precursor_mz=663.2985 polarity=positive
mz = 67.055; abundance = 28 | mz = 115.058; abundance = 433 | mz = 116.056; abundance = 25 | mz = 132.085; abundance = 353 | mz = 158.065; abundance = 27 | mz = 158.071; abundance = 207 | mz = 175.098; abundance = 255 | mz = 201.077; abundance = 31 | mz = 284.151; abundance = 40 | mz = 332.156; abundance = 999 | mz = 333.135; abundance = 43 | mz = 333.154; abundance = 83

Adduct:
[2M+H]+
Assigned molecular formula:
C16H21N5OS
Candidate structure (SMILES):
c1ncn(-c2cccc(CNC(=O)NC3CCCC3SC)c2)n1
Which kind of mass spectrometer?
Bruker timsTOF Pro 2
Energy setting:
20/40/60 eV combined
Collision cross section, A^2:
247.8
